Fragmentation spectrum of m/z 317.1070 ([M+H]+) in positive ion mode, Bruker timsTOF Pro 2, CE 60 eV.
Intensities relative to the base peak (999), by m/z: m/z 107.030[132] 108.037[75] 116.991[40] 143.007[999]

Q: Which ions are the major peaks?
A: 143.007 C7H5ClF+, 108.037 C7H5F+, 107.030 C7H4F+
Q: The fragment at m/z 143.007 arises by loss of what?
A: C7H14N2O3
Q: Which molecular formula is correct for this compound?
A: C14H18ClFN2O3
Q: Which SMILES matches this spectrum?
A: C1C(N(C)CC(=O)O)C(O)CN1Cc1ccc(F)cc1Cl
